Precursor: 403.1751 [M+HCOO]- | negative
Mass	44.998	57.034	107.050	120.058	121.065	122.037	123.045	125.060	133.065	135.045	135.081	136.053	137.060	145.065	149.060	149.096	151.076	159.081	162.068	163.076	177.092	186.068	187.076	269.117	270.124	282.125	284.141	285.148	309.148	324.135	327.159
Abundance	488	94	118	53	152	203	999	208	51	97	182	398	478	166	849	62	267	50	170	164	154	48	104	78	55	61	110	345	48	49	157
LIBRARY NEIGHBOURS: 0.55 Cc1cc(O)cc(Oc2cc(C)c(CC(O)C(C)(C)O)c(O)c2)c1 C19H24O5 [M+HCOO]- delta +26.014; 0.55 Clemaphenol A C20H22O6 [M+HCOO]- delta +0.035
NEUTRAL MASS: 358.1780
CANDIDATE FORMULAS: C15H27N4O4P (-0.3 ppm), C16H27ClN4O3 (-0.8 ppm), C21H26O5 (-3.1 ppm); 30 CHNOPSFCl formulas within 5 ppm
FORMULA: C21H26O5
CLASS: Hydroxysteroids
GROUPS: ketone, alcohol, steroid-type tetracycle
NAME: prednisone
SMILES: CC12C=CC(=O)C=C1CCC1C2C(=O)CC2(C)C1CCC2(O)C(=O)CO
INSTRUMENT: Orbitrap ID-X
COLLISION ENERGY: 60% (normalized)
